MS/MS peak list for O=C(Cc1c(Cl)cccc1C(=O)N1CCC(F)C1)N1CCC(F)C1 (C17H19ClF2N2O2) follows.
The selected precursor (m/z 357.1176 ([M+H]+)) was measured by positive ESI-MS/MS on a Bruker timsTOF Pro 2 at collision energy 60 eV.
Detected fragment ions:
Low (≤ 5 %):
166.007
Mid (5–30 %):
150.995 [C8H4ClO+] 178.990 [C9H4ClO2+] 220.053 [C12H11ClNO+] 202.042 [C12H9ClN+] 89.039
High (> 30 %):
153.011 [C8H6ClO+] 125.016 123.000 180.022 [C9H7ClNO+] 240.059 [C12H12ClFNO+]
